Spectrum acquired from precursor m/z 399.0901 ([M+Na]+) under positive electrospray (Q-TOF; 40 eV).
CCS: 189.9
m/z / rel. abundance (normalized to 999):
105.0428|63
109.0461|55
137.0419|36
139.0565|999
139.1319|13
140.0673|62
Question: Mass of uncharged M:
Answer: 376.1005
Question: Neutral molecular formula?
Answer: C17H17FN4O3S
Question: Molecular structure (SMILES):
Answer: CCn1c(-c2ccccn2)nnc1S(=O)(=O)Cc1ccc(OC)c(F)c1
